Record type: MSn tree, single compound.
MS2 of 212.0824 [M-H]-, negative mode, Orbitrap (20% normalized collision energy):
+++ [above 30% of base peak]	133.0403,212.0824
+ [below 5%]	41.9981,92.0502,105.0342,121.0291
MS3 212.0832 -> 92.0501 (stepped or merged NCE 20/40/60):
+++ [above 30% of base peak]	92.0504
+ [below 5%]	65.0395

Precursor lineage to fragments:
C12H10N3O- -(C6H4N2O)-> C6H6N-
1. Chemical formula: C12H11N3O
2. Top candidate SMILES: O=C(NNc1ccccc1)c1ccncc1
